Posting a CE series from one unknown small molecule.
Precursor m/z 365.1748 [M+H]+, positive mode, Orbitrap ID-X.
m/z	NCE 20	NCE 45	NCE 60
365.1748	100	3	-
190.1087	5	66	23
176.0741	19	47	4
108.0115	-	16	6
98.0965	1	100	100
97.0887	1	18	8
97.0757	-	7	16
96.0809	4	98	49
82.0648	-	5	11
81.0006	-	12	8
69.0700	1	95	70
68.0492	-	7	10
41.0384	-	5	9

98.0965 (C6H12N+) becomes the base peak at high energy, while 365.1748 (C16H25N6O2S+) holds that role at low energy.
Q: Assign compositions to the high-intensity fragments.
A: 190.1087 C9H12N5+, 176.0741 C7H14NO2S+, 108.0115 C2H6NO2S+, 98.0965 C6H12N+, 97.0887 C6H11N+, 97.0757 C5H9N2+, 96.0809 C6H10N+, 82.0648 C5H8N+
Q: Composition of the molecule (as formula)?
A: C16H24N6O2S
Q: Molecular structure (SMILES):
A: Cc1cc(C)n(-c2ccnc(NC3CCN(S(C)(=O)=O)CC3C)n2)n1
